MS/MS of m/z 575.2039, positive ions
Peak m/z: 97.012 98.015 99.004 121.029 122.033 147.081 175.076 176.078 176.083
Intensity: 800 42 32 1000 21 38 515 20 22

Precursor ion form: [2M+H]+
Proposed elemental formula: C16H17NO2S
2D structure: O=C(NCc1cccs1)c1ccc(OCC2CC2)cc1
MS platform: Bruker timsTOF Pro 2
Energy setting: 60 eV
Collision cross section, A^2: 246.9
